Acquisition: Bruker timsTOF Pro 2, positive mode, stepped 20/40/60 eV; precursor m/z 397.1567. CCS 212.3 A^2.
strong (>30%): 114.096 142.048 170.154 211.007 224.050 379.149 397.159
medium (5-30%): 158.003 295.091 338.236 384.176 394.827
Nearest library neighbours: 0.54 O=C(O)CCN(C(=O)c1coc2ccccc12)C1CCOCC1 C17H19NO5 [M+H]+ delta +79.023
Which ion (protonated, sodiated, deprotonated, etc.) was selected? [M+H]+
Mass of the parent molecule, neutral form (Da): 396.1497
Formula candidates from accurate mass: C19H22F2N2O5 (-0.6 ppm), C18H26ClN4O2P (+3.1 ppm), C18H20N8OS (+3.4 ppm), C19H21N6O2P (+7.7 ppm); 138 CHNOPSFCl formulas within 10 ppm
Proposed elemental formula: C19H22F2N2O5
Q: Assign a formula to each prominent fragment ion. 379.149 C19H21F2N2O4+; 295.091 C14H13F2N2O3+; 170.154 C10H20NO+; 142.048 C7H6F2N+
Name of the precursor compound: 3-{1-[1-(3,5-difluorophenyl)-5-oxopyrrolidin-3-yl]-N-(oxan-4-yl)formamido}propanoic acid
Propose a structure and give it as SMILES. O=C1CC(C(=O)N(CCC(=O)O)C2CCOCC2)CN1c1cc(F)cc(F)c1
